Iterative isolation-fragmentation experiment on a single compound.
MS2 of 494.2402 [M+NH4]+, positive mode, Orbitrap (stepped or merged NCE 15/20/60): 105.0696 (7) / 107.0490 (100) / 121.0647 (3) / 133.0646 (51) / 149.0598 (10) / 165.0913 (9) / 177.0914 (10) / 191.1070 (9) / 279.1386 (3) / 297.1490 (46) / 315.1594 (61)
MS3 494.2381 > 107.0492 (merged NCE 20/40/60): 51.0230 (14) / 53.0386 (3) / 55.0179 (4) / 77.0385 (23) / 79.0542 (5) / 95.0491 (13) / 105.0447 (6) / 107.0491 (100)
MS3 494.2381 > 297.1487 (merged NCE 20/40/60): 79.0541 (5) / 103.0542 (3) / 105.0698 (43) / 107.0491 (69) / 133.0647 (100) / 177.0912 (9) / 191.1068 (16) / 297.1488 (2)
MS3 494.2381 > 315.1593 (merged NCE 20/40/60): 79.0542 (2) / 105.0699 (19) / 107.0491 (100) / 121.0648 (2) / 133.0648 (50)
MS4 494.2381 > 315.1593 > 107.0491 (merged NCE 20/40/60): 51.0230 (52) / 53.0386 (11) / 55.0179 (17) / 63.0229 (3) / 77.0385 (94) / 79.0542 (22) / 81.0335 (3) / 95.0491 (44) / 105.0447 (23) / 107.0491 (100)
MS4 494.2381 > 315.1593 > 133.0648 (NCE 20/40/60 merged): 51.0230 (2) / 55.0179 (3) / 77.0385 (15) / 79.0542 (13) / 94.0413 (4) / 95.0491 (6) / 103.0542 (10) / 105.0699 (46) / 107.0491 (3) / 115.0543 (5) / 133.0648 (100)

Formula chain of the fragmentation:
C25H36NO9+ -(C18H29NO8)-> C7H7O+
C25H36NO9+ -(C6H15NO6)-> C19H21O3+
C25H36NO9+ -(C6H13NO5)-> C19H23O4+ -(C12H16O3)-> C7H7O+
C25H36NO9+ -(C6H13NO5)-> C19H23O4+ -(C10H14O3)-> C9H9O+
1. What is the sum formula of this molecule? C25H32O9
2. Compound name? 1,7-bis(4-hydroxyphenyl)-5-[(2R,3R,4S,5S,6R)-3,4,5-trihydroxy-6-(hydroxymethyl)oxan-2-yl]oxyheptan-3-one
3. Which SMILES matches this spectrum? O=C(CCc1ccc(O)cc1)CC(CCc1ccc(O)cc1)OC1OC(CO)C(O)C(O)C1O
